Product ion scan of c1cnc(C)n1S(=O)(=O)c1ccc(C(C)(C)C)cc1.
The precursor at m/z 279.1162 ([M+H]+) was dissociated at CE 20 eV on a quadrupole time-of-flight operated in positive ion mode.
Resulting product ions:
mass,relative abundance
91.055,2
105.071,3
133.102,41
151.113,5
161.108,26
197.064,70
279.117,100
Collision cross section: 166.1
